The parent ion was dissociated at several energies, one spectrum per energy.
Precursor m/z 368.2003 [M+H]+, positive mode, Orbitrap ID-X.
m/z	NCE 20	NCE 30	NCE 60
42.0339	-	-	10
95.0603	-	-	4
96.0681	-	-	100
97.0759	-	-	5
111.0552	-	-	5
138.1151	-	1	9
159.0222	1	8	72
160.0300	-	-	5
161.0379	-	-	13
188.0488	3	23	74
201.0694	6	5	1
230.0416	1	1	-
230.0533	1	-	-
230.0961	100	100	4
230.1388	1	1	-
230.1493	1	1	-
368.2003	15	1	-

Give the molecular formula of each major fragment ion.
188.0488 C6H10N3O2S+, 161.0379 C5H9N2O2S+, 159.0222 C5H7N2O2S+, 96.0681 C5H8N2+
Neutral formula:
C18H29N3O3S
Putative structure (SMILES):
Cc1nn(C(C)C)c(C)c1S(=O)(=O)N1CC2(CCOCC2)C1C1CC1
